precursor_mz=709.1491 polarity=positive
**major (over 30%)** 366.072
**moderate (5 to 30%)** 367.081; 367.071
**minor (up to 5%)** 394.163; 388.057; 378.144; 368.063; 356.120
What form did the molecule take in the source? [2M+Na]+
Formula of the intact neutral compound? C14H15F2N3O3S
PRECURSOR_FORMULA: C28H30F4N6NaO6S2+
Which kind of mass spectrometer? Bruker timsTOF Pro 2
Energy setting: 40 eV
CCS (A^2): 249.8
